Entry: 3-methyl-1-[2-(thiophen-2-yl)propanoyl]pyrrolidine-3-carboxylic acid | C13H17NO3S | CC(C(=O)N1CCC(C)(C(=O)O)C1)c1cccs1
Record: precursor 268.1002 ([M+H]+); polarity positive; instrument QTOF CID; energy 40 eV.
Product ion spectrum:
77.040 5 | 84.082 22 | 111.027 100 | 112.077 7 | 130.087 3
Ion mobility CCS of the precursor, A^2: 157.1
